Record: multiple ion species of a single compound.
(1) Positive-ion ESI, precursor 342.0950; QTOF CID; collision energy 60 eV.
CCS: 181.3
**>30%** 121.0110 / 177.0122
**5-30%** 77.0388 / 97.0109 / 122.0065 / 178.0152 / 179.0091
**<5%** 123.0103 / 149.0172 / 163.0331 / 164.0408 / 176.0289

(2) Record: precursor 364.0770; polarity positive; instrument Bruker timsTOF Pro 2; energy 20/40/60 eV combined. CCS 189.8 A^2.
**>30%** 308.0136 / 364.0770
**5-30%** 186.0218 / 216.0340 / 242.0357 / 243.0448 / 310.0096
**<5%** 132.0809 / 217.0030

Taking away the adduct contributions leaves 341.0877 from 342.0950 as [M+H]+; 341.0878 from 364.0770 as [M+Na]+.
formula: C14H19N3O3S2
fragments: from the [M+H]+ precursor, 177.0122 C8H5N2OS+; 176.0289 C8H6N3S+; 149.0172 C7H5N2S+
name: N-[2-(2-methylpropane-2-sulfonyl)ethyl]-3-(thiophen-2-yl)-1H-pyrazole-5-carboxamide
smiles: c1(-c2cccs2)cc(C(=O)NCCS(=O)(=O)C(C)(C)C)[nH]n1
